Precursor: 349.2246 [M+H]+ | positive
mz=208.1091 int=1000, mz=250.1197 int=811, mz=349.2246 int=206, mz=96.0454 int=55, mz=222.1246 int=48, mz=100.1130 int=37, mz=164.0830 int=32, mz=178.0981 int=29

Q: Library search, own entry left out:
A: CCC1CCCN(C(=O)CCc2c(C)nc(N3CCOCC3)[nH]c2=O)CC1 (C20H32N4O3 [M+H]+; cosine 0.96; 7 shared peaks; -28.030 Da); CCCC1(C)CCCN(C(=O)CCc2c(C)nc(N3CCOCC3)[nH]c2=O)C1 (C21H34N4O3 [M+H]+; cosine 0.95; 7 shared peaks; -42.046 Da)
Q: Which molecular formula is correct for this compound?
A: C18H28N4O3
Q: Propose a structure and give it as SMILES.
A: Cc1nc(N2CCOCC2)[nH]c(=O)c1CCC(=O)N1CCCC1(C)C
Q: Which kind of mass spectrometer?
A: Bruker timsTOF Pro 2
Q: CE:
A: 20/40/60 eV combined
